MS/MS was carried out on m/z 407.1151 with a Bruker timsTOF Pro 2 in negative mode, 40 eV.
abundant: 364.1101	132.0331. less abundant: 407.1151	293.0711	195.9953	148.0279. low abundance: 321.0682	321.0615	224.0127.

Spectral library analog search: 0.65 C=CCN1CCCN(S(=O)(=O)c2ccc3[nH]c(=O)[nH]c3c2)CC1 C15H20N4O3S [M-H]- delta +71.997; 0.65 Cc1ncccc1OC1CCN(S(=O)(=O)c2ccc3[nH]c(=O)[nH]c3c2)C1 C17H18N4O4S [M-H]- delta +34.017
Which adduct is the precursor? [M-H]-
Mass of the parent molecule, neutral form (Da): 408.1216
Q: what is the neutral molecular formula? C16H20N6O5S
Parent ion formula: C16H19N6O5S-
Give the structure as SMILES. O=C(CN1CCN(S(=O)(=O)c2ccc3[nH]c(=O)[nH]c3c2)CC1)N1CCNC1=O
